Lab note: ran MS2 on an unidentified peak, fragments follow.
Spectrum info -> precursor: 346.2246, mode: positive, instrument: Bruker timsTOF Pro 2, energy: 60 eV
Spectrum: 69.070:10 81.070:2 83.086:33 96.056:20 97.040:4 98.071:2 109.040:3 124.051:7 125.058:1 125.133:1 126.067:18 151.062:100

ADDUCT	[M+H]+
FORMULA	C18H27N5O2
SMILES	CC(C)C1CCC(C(=O)N(C)Cc2nnc3c(=O)n(C)ccn23)CC1
